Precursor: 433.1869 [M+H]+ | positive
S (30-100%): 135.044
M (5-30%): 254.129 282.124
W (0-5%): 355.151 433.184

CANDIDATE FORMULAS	C24H24N4O4 (-0.3 ppm), C26H31Cl2F (+2.2 ppm), C13H26F6N4O5 (-2.6 ppm); 83 CHNOPSFCl formulas within 5 ppm
FORMULA	C24H24N4O4
PRECURSOR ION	C24H25N4O4+
FRAGMENTS	282.124 C16H16N3O2+, 254.129 C15H16N3O+, 135.044 C8H7O2+
DIAGNOSTIC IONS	135.044 = methylenedioxybenzyl or methoxybenzoyl
RDBE	15
SMILES	CC(C)Cc1nnc(-c2cc3ccccc3n2CC(=O)NCc2ccc3c(c2)OCO3)o1
INSTRUMENT	Orbitrap ID-X
COLLISION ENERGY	30% (normalized)
